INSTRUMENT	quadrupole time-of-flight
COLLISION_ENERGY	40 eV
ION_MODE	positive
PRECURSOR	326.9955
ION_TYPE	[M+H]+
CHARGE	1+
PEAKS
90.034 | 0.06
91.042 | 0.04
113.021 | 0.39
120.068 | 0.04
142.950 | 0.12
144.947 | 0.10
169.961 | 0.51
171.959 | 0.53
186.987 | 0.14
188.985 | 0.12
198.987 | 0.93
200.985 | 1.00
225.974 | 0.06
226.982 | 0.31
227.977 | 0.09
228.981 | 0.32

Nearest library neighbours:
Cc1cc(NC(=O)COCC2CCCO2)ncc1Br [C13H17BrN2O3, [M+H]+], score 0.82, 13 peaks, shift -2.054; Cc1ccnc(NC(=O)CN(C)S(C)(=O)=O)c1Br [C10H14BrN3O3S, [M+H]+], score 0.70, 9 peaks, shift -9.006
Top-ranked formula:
C10H10BrF3N2O2
What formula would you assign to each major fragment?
120.068 C7H8N2+; 113.021 C3H4F3O+; 91.042 C6H5N+; 90.034 C6H4N+
Can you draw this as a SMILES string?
Cc1nc(NC(=O)COCC(F)(F)F)ccc1Br
